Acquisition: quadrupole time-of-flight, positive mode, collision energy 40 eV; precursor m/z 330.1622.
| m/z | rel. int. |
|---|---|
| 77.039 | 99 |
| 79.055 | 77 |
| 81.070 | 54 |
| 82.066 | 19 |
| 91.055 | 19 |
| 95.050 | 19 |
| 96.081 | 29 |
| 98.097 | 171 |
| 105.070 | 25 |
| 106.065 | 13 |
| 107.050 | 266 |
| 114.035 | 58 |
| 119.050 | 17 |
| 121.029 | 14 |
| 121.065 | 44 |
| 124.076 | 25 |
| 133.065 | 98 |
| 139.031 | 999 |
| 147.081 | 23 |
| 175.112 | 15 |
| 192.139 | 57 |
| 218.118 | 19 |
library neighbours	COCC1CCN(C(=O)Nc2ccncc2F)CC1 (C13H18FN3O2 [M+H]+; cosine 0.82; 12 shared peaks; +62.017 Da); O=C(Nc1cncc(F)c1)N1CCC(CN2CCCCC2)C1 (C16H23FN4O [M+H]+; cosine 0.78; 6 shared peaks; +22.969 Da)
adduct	[M+H]+
neutral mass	329.1540
candidate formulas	C18H20FN3O2 (+2.9 ppm), C21H19N3O (+6.4 ppm), C15H24FN3O2S (-7.3 ppm), C14H29Cl2NO3 (+7.5 ppm); 41 CHNOPSFCl formulas within 10 ppm
formula	C18H20FN3O2
precursor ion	C18H21FN3O2+
fragments	139.031 C6H4FN2O+, 107.050 C7H7O+, 98.097 C6H12N+
diagnostic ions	77.039 = phenyl
rdbe	10
groups	urea, benzene ring, pyridine, piperidine, aryl fluoride
smiles	O=C(Nc1ccncc1F)N1CCC(COc2ccccc2)CC1
